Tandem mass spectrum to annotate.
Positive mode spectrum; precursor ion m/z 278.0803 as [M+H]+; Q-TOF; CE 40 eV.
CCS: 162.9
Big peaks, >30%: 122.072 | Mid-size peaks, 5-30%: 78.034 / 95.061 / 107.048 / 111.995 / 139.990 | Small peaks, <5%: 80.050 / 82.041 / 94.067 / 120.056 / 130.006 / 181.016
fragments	139.990 C6H3ClNO+, 122.072 C6H8N3+, 111.995 C5H3ClN+, 95.061 C5H7N2+, 78.034 C5H4N+
formula	C12H12ClN5O
rdbe	9
smiles	O=C(NC1(c2nnc[nH]2)CCC1)c1ccc(Cl)cn1
